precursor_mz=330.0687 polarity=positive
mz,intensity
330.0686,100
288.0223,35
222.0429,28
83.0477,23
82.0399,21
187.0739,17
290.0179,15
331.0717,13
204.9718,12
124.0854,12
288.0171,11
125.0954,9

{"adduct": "[M+H]+", "neutral_mass": "329.0601", "candidate_formulas": "C9H15ClF2N5O2P (-1.7 ppm), C13H10F3N3O4 (-2.8 ppm), C13H16ClN3O3S (+4.1 ppm), C13H16ClF4NS (-4.2 ppm); 85 CHNOPSFCl formulas within 10 ppm", "formula": "C13H16ClN3O3S", "fragments": "288.0223 C10H11ClN3O3S+, 204.9718 C7H6ClO3S+, 82.0399 C3H4N3+", "groups": "methoxy; sulfonamide; benzene ring; pyrazole; aryl chloride", "smiles": "COc1ccc(S(=O)(=O)Nc2ccn(C(C)C)n2)cc1Cl", "instrument": "Bruker timsTOF Pro 2", "collision_energy": "20/40/60 eV combined", "ccs": "176.0"}
